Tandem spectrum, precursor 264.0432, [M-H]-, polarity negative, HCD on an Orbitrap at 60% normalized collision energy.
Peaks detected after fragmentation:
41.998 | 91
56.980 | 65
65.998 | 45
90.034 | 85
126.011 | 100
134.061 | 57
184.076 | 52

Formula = C13H12ClNO3
Smiles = O=C(O)c1ccc(NC(=O)C2CC=CC2)cc1Cl
